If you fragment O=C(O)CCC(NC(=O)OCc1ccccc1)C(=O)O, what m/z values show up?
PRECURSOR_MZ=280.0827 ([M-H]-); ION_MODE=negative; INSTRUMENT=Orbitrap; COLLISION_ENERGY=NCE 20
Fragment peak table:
strong (>30%): 128.0343 172.0238
weak (<5%): 41.9980 129.0184
